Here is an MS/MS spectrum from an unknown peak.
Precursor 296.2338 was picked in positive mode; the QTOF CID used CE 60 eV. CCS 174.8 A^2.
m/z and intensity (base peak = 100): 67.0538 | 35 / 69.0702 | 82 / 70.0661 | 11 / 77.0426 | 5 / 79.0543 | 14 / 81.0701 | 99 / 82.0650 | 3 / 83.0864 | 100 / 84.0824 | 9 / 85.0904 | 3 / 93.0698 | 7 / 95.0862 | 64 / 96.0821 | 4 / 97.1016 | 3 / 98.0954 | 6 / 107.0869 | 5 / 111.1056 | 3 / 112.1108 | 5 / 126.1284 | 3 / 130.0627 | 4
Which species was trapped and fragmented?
[M+H]+
Which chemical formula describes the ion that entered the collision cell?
C16H30N3O2+
Which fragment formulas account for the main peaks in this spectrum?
95.0862 C7H11+; 84.0824 C5H10N+; 83.0864 C6H11+; 81.0701 C6H9+; 79.0543 C6H7+; 70.0661 C4H8N+; 69.0702 C5H9+; 67.0538 C5H7+
Can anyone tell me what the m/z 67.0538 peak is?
C5H7+
Candidate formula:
C16H29N3O2
Can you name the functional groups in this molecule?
methoxy, secondary amine
Connectivity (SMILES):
COC(C)c1noc(CNC2CC(C)CCC2C(C)C)n1
